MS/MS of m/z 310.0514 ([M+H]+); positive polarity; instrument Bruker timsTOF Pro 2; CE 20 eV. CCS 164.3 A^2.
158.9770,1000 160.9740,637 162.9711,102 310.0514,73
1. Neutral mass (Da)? 309.0436
2. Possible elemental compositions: C14H13Cl2N3O (+1.8 ppm), C8H18F2NO3PS2 (+2.4 ppm), C12H18Cl2NO2P (-3.6 ppm); 72 CHNOPSFCl formulas within 10 ppm
3. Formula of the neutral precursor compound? C14H13Cl2N3O
4. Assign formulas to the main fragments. 158.9770 C7H5Cl2+
5. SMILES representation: Cc1cnc(C(=O)N(C)Cc2cccc(Cl)c2Cl)cn1
